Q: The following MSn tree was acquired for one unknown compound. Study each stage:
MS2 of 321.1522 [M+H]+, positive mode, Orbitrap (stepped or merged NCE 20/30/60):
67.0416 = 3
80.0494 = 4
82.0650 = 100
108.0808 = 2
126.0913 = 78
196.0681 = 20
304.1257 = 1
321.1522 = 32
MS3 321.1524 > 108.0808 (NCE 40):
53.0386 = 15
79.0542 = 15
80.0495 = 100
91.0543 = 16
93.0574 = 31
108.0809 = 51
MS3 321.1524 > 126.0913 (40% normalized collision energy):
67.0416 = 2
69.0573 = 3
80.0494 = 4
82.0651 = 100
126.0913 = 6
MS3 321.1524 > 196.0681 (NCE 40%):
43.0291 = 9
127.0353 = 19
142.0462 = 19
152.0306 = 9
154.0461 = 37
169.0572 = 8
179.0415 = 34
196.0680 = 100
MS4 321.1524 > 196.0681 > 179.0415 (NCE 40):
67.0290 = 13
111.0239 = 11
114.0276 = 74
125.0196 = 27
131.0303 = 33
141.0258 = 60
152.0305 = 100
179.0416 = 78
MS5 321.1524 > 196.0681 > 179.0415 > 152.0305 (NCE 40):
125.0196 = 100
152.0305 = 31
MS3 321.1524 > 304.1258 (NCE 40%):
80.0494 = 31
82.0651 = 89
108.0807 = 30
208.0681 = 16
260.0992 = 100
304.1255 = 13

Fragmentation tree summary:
C16H19F2N4O+ -(C9H9F2N3O)-> C7H10N+
C16H19F2N4O+ -(C9H7F2N3)-> C7H12NO+
C16H19F2N4O+ -(C7H11NO)-> C9H8F2N3+ -(H3N)-> C9H5F2N2+ -(CHN)-> C8H4F2N+
C16H19F2N4O+ -(H3N)-> C16H16F2N3O+
{"formula": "C16H18F2N4O", "smiles": "c1(-c2cc(NC(=O)CCC3CCNC3)n[nH]2)cc(F)cc(F)c1"}
